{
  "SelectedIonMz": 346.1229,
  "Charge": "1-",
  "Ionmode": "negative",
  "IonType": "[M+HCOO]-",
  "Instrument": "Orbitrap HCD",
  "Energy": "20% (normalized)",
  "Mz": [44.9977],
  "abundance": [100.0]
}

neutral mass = 301.1249
formula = C16H19N3OS
smiles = O=C(NCc1ccnc(-c2ccsc2)c1)NC1CCCC1
